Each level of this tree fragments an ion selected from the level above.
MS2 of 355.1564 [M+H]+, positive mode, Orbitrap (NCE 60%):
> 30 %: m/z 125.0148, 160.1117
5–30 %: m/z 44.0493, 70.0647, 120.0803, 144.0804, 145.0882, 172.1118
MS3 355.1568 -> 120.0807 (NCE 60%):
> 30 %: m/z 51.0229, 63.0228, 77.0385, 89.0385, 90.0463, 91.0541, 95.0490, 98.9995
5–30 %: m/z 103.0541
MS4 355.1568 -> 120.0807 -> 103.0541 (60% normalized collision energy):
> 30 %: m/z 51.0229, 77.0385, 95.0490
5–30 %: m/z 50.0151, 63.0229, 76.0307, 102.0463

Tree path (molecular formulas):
C21H24ClN2O+ -(C13H14ClNO)-> C8H10N+ -(H3N)-> C8H7+
Question: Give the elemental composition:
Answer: C21H23ClN2O
Question: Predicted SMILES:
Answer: Cc1ccc2c(c1)C1CN(C)CCC1N2C(=O)Cc1ccc(Cl)cc1
Question: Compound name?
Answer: 5-[(4-chlorophenyl)acetyl]-2,8-dimethyl-2,3,4,4a,5,9b-hexahydro-1H-pyrido[4,3-b]indole
